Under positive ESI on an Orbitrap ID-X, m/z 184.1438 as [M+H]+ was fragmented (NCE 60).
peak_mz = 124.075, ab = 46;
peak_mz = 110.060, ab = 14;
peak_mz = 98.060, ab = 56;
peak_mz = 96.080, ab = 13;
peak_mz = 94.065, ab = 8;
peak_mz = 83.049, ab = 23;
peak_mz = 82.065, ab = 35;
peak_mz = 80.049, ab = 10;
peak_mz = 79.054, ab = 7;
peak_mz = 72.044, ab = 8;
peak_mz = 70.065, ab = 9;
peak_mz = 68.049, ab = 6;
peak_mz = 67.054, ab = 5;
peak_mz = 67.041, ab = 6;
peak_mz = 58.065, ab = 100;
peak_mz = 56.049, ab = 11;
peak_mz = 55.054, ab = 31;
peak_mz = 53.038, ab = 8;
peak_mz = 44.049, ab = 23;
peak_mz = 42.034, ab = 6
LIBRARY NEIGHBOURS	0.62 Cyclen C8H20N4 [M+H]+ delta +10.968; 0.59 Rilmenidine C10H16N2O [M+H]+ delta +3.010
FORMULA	C9H17N3O
NAME	1-methyl-1,4,9-triazaspiro[5.5]undecan-5-one
SMILES	CN1CCNC(=O)C12CCNCC2
